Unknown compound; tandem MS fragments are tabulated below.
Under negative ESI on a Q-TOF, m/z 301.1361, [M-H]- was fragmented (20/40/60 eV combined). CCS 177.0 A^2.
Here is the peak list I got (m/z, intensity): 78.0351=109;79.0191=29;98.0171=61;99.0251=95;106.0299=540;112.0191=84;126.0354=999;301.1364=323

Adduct [M-H]- -> M = 301.1361 + 1.0073 = 302.1434 Da
formula_candidates=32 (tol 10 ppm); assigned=C17H19FN2O2; error=+1.1 ppm; rdbe=9
Explaining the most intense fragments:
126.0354 C9H4N-, loss of C8H14FNO2
106.0299 C6H4NO-, loss of C11H14FNO
78.0351 C5H4N-, loss of C12H14FNO2
We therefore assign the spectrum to CCc1ccc(C(C)NC(=O)Cn2cc(F)ccc2=O)cc1, a compound of formula C17H19FN2O2.
